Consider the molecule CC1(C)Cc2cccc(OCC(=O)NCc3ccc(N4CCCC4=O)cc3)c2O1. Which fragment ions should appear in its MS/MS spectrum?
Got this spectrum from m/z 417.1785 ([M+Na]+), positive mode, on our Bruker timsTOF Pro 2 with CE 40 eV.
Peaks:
186.0667 ... 10
197.0819 ... 85
199.0730 ... 4
211.0840 ... 69
213.1005 ... 53
214.0997 ... 3
253.0960 ... 6
254.1035 ... 100
362.1300 ... 4
363.1278 ... 2
417.1790 ... 70
Ion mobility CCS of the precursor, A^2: 193.6
